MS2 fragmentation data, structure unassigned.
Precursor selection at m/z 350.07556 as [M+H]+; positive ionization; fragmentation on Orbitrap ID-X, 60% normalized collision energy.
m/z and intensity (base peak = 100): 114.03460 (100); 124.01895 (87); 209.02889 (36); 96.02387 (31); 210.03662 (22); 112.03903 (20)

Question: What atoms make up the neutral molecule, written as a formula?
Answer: C19H12FN3OS
Question: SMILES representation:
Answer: O=C(Nc1ccccc1-c1nc2ccccc2s1)c1ccnc(F)c1
